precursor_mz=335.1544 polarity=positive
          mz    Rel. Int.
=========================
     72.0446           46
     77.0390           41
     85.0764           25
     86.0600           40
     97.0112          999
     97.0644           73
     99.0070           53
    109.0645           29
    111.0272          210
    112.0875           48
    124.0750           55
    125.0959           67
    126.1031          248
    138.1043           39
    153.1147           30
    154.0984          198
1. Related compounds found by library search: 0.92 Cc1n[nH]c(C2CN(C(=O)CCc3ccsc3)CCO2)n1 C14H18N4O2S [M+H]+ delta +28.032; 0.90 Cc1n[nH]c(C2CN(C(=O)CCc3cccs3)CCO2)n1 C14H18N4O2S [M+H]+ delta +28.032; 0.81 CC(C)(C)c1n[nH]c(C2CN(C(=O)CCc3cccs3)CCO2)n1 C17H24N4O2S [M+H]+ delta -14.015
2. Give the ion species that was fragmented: [M+H]+
3. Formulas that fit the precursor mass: C11H25F2N2O5P (+0.6 ppm), C16H22N4O2S (+2.3 ppm), C13H20F6N2O (-2.6 ppm), C17H23N2O3P (+7.5 ppm); 55 CHNOPSFCl formulas within 10 ppm
4. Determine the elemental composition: C16H22N4O2S
5. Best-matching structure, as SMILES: CCCc1n[nH]c(C2CN(C(=O)CCc3ccsc3)CCO2)n1
6. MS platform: Bruker timsTOF Pro 2
7. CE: 60 eV
8. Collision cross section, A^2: 172.1
